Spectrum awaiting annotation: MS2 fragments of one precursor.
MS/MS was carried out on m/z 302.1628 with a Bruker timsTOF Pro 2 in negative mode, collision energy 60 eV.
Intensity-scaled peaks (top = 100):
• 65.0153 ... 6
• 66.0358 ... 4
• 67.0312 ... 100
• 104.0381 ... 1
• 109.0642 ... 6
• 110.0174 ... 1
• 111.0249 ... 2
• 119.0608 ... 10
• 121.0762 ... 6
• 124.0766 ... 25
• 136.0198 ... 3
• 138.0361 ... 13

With [M-H]- as the ion type, we get M = 302.1628 + 1.0073 = 303.1701.
Candidate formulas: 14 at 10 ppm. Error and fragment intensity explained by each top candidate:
C15H21N5O2 +1.8 ppm, 98%
C12H22FN5O3 -2.0 ppm, 97%
C13H26N3O3P -3.6 ppm, 90%
C10H22ClN9 +4.6 ppm, 89%
C13H20F3N5 +9.9 ppm, 90%
Formula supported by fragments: C15H21N5O2, +1.8 ppm, RDBE 8.
The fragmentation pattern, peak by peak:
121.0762 C7H9N2-, loss of C8H11N3O2
119.0608 C7H7N2-, loss of C8H13N3O2
67.0312 C3H3N2-, loss of C12H17N3O2
66.0358 C4H4N-, loss of C11H16N4O2
65.0153 C3HN2-, loss of C12H19N3O2
Substructures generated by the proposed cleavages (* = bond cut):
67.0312 *c1ccnn1*
65.0153 *c1ccnn1*
It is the C15H21N5O2 compound drawn as CCc1cc(NC(=O)c2ccnn2C2CCOCC2)n(C)n1.
